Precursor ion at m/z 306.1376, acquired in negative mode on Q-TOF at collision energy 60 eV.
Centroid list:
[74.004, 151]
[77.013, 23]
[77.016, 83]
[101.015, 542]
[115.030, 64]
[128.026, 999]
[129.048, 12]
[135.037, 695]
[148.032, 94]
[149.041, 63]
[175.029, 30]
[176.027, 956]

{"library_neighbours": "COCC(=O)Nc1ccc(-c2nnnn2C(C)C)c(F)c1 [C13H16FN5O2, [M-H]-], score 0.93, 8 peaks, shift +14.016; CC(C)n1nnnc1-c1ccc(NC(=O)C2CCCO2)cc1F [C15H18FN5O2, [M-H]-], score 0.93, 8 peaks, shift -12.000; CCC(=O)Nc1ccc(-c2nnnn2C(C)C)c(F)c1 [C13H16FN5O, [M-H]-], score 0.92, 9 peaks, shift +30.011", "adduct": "[M-H]-", "neutral_mass": "307.1445", "candidate_formulas": "C14H18FN5O2 (+1.4 ppm), C13H25NO5S (-1.5 ppm), C14H26FNOS2 (+2.9 ppm), C12H17F4N5 (+9.3 ppm); 23 CHNOPSFCl formulas within 10 ppm", "formula": "C14H18FN5O2", "smiles": "n1nnc(-c2ccc(NC(=O)COCC)cc2F)n1C(C)C"}
